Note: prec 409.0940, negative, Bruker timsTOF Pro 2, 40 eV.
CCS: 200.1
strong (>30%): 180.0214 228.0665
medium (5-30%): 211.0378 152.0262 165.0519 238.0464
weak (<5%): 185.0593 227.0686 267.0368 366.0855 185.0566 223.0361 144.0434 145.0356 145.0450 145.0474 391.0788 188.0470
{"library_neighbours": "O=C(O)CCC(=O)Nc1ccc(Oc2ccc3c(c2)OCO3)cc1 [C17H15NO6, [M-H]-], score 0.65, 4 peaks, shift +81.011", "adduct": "[M-H]-", "formula": "C20H18ClF3N2O2", "precursor_ion": "C20H17ClF3N2O2-", "fragments": "227.0686 C12H10F3O-, 211.0378 C11H6F3O-, 185.0593 C10H8F3-, 180.0214 C9H7ClNO-, 165.0519 C10H7F2-, 152.0262 C8H7ClN-", "groups": "amide, benzene ring, trifluoromethyl, aryl chloride", "smiles": "NC(=O)CC(NC(=O)C1CC1c1ccc(C(F)(F)F)cc1)c1cccc(Cl)c1"}
